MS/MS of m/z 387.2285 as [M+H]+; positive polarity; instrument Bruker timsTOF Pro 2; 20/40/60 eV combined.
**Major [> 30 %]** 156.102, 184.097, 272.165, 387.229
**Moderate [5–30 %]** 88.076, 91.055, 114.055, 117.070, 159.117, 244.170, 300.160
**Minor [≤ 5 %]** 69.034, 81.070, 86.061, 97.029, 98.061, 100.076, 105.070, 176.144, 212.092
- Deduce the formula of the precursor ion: C22H31N2O4+
- Fragmentation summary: 300.160 C18H22NO3+; 272.165 C17H22NO2+; 244.170 C16H22NO+; 184.097 C9H14NO3+; 156.102 C8H14NO2+; 117.070 C9H9+; 91.055 C7H7+; 88.076 C4H10NO+
- Any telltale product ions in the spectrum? 91.055 = benzyl/tropylium
- Chemical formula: C22H30N2O4
- Which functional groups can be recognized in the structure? amide, benzene ring, morpholine, pyrrolidine
- Structural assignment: CC1(Cc2ccccc2)CCCN1C(=O)C1CCC(C(=O)N2CCOCC2)O1
